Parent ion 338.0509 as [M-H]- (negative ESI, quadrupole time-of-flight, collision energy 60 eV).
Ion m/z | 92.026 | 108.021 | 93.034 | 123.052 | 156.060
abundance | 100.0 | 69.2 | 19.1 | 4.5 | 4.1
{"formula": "C15H14FNO5S", "rdbe": "9", "smiles": "OC(=O)COc1ccc(S(=O)(=O)Nc2cc(C)ccc2F)cc1", "name": "2-{4-[(2-fluoro-5-methylphenyl)sulfamoyl]phenoxy}acetic acid"}
